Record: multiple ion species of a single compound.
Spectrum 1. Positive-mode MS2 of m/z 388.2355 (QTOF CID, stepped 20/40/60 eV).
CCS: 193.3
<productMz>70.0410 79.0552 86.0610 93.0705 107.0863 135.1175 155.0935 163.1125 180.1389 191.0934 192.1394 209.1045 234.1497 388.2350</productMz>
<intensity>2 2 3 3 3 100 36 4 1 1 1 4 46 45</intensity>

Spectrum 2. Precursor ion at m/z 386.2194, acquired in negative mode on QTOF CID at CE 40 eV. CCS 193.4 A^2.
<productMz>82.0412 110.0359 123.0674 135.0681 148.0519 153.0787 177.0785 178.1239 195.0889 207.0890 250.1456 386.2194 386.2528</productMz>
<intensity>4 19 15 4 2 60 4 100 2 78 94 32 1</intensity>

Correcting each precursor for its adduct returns 387.2282 from 388.2355 as [M+H]+; 387.2267 from 386.2194 as [M-H]-.
{"formula": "C20H29N5O3", "fragments": "from the [M+H]+ precursor, 234.1497 C14H20NO2+; 209.1045 C9H13N4O2+; 163.1125 C11H15O+; 155.0935 C6H11N4O+; 135.1175 C10H15+", "smiles": "C12(C(=O)NCCC(=O)N3CCOCC3c3nc[nH]n3)CC3CC(CC(C3)C1)C2"}
